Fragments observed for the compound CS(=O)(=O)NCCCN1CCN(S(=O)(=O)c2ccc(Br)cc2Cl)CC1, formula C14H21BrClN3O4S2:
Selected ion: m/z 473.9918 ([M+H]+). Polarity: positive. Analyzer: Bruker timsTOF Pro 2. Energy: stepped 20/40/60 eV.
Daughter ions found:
peaks = [
    (473.992,86,"C14H22BrClN3O4S2+"),
    (179.085,40,"C6H15N2O2S+"),
    (178.077,8,"C6H14N2O2S+"),
    (136.043,10,"C4H10NO2S+"),
    (113.108,7,"C6H13N2+"),
    (108.012,9,"C2H6NO2S+"),
    (99.092,100,"C5H11N2+"),
    (84.081,9,"C5H10N+"),
    (70.066,4,"C4H8N+")
]
CCS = 196.9
